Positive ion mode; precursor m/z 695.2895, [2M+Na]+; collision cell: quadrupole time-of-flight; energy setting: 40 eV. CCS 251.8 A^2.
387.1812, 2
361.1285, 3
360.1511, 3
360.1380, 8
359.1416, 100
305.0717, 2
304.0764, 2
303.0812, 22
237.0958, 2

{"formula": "C17H24N2O3S", "rdbe": "7", "smiles": "CC(C)(C)S(=O)(=O)CCNC(=O)CCn1ccc2ccccc21"}
